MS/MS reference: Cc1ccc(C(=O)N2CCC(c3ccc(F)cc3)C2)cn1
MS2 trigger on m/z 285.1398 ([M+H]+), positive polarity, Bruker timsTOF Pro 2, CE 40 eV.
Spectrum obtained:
92.050 3
93.058 4
94.066 23
109.045 2 C7H6F+
122.061 100 C7H8NO+
149.074 3
164.088 4 C10H11FN+
285.141 6 C17H18FN2O+
